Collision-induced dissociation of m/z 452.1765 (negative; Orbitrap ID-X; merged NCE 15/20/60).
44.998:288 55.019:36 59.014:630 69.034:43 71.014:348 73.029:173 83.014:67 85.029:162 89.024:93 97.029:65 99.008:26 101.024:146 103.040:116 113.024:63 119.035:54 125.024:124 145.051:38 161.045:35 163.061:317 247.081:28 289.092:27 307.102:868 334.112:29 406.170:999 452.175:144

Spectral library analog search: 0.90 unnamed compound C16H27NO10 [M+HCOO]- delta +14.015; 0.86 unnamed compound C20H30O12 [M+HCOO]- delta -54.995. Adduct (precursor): [M+HCOO]-. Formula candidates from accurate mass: C16H24F3N5O4 (+0.6 ppm), C17H29NO10 (-2.1 ppm), C11H28ClF2N9OS (-2.7 ppm), C15H28F3NO8 (+3.9 ppm); 56 CHNOPSFCl formulas within 5 ppm. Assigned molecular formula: C17H29NO10. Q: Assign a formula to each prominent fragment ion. 406.170 C17H28NO10-, 307.102 C12H19O9-, 59.014 C2H3O2-. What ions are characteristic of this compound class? 59.014 = acetate or sugar cross-ring ion. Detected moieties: alcohol, nitrile, glycoside. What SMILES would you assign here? O1C(COC2OC(C)C(O)C(O)C2O)C(O)C(O)C(O)C1OC(C#N)C(C)C.
